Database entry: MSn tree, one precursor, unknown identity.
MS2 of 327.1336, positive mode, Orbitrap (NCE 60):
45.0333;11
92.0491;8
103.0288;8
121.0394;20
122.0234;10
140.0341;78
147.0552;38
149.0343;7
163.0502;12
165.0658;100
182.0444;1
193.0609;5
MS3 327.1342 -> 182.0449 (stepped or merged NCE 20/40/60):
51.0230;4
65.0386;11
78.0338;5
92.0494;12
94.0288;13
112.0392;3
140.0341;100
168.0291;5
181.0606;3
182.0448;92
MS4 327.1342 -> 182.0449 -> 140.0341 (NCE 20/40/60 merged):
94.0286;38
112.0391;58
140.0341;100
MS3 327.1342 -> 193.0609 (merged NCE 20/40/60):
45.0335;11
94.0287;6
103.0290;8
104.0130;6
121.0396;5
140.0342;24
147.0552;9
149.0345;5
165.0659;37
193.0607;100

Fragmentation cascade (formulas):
C18H19N2O4+ -(C9H10O)-> C9H9N2O3+
{"adduct": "[M+H]+", "formula": "C18H18N2O4", "smiles": "COC(=O)c1cccc(C(=O)N2CCOc3ccccc3C2C)n1"}
